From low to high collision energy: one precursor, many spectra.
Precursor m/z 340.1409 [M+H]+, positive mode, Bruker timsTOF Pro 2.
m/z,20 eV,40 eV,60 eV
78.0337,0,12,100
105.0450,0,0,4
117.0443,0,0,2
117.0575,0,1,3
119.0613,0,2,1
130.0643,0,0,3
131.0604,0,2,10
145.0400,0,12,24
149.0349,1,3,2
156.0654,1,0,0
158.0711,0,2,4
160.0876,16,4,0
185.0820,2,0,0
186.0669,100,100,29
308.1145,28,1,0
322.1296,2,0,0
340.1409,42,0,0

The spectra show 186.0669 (C10H8N3O+) as the strongest signal at low energy, with 78.0337 (C5H4N+) taking its place at high energy.
Q: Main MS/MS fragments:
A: 308.1145 C16H14N5O2+; 186.0669 C10H8N3O+; 160.0876 C9H10N3+; 78.0337 C5H4N+
Q: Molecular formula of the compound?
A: C17H17N5O3
Q: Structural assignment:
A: COC(=O)c1cc(NC(=O)c2cnn(-c3ccccn3)c2C)cn1C
